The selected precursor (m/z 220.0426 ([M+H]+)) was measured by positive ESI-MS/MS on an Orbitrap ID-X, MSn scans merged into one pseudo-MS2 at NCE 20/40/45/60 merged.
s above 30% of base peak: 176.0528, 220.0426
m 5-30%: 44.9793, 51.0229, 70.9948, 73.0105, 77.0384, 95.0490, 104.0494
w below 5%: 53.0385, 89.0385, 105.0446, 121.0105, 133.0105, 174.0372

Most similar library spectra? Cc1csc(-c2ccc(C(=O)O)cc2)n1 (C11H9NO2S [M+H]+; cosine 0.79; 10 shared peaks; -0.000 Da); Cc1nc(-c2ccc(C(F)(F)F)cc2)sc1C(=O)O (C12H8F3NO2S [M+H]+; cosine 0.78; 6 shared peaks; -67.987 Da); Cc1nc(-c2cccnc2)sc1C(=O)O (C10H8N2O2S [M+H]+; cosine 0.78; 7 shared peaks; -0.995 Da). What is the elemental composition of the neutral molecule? C11H9NO2S. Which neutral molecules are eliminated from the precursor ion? CO2 (carbon dioxide) to 176.0528. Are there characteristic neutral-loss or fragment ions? 77.0384 = phenyl. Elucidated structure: c1cccc(-c2nc(C)c(C(=O)O)s2)c1.
